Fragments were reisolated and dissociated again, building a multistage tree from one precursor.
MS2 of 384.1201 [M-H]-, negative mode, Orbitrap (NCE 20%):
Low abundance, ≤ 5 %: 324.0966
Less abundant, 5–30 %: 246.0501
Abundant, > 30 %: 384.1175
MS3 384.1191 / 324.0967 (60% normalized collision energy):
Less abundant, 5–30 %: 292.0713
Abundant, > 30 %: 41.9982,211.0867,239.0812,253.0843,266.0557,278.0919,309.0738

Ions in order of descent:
C19H18N3O6-, minus C2H4O2 gives C17H14N3O4-
Give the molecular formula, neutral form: C19H19N3O6
Can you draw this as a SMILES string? COc1cccc(C2C3=C(COC3=O)Nc3c2c(=O)n(C)c(=O)n3C)c1OC
